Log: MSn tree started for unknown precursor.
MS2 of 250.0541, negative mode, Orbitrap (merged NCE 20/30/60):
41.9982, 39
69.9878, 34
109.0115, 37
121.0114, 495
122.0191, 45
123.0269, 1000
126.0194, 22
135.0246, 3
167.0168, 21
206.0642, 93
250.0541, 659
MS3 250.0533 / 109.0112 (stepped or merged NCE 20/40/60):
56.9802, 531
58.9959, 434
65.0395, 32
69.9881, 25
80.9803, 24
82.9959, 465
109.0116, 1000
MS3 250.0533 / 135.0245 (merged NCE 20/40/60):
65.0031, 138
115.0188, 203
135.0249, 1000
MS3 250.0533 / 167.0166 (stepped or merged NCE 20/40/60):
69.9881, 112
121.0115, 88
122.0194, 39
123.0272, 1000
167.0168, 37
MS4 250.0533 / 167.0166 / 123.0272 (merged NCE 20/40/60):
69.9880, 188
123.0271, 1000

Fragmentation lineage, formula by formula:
C12H12NO3S-, minus C6H7NO3 gives C6H5S-
Adduct: [M-H]-
Formula: C12H13NO3S
Smiles: O=C(NC1(C(=O)O)CC1)c1cc2c(s1)CCC2
